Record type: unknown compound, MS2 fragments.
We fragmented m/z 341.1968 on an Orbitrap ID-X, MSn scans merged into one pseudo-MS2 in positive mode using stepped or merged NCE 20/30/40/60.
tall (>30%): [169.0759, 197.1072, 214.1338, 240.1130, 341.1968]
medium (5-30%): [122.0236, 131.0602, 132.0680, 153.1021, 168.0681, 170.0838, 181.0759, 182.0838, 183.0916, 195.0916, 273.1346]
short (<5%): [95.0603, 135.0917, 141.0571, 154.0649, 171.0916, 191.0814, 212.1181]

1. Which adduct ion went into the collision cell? [M+H]+
2. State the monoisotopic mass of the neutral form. 340.1899
3. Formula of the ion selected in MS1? C19H25N4O2+
4. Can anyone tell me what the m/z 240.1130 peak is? C14H14N3O+
5. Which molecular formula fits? C19H24N4O2
6. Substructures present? urea, pyridine, piperidine
7. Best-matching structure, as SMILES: O=C(NCC1CCCO1)N1CCC(c2ccc3cccnc3n2)CC1
